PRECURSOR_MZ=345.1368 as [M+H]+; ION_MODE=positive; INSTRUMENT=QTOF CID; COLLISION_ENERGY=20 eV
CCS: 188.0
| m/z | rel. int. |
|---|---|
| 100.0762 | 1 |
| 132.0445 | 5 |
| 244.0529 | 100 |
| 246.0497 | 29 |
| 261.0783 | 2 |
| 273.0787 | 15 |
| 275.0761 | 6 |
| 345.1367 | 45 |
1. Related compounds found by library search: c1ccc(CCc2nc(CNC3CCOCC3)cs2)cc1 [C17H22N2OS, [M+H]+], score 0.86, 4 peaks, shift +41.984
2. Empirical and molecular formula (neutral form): C19H21ClN2O2
3. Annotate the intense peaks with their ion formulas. 273.0787 C15H14ClN2O+; 244.0529 C14H11ClNO+; 132.0445 C8H6NO+
4. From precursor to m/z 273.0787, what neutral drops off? C4H8O
5. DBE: 10
6. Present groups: amide; secondary amine; benzene ring; aryl chloride
7. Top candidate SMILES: O=C(Nc1cccc(CNC2CCOCC2)c1)c1ccccc1Cl
